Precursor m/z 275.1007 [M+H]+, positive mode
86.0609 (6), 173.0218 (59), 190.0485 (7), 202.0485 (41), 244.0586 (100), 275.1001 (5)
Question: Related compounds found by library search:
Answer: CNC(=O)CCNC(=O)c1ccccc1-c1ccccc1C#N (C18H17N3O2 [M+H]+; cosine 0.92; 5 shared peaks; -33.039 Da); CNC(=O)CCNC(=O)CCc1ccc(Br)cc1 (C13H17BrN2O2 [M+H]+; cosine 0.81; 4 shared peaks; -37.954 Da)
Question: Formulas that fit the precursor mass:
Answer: C12H13F3N2O2 (+1.9 ppm), C8H15N6O3P (-3.3 ppm), C11H18ClF3O2 (-4.8 ppm), C15H12F2N2O (+6.0 ppm); 26 CHNOPSFCl formulas within 10 ppm
Question: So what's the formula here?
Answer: C12H13F3N2O2
Question: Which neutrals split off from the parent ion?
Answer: CH5N (methylamine) to 244.0586
Question: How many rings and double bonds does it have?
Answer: 6
Question: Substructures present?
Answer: amide; benzene ring; trifluoromethyl
Question: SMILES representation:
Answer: CNC(=O)CCNC(=O)c1ccc(C(F)(F)F)cc1
Question: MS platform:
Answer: Bruker timsTOF Pro 2
Question: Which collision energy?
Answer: 20 eV
Question: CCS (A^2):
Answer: 159.0
